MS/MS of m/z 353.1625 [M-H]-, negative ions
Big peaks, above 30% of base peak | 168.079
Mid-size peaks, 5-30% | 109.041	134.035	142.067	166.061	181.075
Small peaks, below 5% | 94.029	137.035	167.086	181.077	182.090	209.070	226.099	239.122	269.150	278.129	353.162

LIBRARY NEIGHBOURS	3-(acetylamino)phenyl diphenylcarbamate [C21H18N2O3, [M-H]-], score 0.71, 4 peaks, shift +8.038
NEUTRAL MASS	354.1692
CANDIDATE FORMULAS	C16H31FO3S2 (-0.3 ppm), C14H25F3N4OS (-1.0 ppm), C19H22N4O3 (+1.7 ppm), C11H26N6O5S (+3.5 ppm); 54 CHNOPSFCl formulas within 10 ppm
FORMULA	C19H22N4O3
PRECURSOR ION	C19H21N4O3-
FRAGMENTS	168.079 C7H10N3O2-, 166.061 C7H8N3O2-, 142.067 C10H8N-, 134.035 C6H4N3O-, 109.041 C5H5N2O-
SMILES	COC1CC(c2nc(C)no2)N(C(=O)CCc2ccc3[nH]ccc3c2)C1
INSTRUMENT	Bruker timsTOF Pro 2
COLLISION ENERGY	40 eV
CCS	181.4
